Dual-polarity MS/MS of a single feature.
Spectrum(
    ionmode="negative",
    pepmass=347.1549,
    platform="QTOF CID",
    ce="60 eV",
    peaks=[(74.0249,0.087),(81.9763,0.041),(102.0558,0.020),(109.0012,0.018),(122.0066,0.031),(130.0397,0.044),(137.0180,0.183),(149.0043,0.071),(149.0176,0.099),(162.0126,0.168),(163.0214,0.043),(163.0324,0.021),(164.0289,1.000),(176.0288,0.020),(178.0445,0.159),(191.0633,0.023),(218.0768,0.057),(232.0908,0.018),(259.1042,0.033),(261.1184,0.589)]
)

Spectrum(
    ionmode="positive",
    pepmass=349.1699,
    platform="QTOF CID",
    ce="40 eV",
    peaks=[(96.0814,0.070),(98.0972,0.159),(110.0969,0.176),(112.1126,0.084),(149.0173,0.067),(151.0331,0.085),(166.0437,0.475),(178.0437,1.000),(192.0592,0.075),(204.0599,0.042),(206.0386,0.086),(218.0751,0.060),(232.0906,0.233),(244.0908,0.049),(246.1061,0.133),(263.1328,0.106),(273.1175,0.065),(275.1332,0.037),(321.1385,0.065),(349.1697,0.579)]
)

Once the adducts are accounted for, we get 348.1622 from 347.1549 as [M-H]-, 348.1626 from 349.1699 as [M+H]+.
1. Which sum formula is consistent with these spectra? C17H24N4O2S
2. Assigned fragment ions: from the [M+H]+ precursor, 232.0906 C12H14N3S+, 178.0437 C8H8N3S+, 166.0437 C7H8N3S+, 110.0969 C7H12N+, 98.0972 C6H12N+
3. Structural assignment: CCOCC(=O)N1CCC(C)(CNc2ncnc3scc(C)c23)C1
